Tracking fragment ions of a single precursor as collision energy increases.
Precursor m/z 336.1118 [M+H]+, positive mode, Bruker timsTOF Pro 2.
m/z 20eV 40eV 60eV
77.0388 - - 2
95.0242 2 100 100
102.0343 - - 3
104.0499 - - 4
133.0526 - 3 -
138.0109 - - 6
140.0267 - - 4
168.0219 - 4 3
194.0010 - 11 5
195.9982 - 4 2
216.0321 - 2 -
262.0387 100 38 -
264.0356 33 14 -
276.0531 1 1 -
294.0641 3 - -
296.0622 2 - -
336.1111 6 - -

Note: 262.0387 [C12H9ClN3O2+] is the top peak at low CE, replaced by 95.0242 [C4H3N2O+] once the energy is high.
1. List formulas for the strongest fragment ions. 262.0387 C12H9ClN3O2+; 194.0010 C9H5ClNO2+; 95.0242 C4H3N2O+
2. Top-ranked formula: C16H18ClN3O3
3. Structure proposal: COC(=O)c1cc(Cl)cc(C)c1NC(=O)c1ccnn1C(C)C
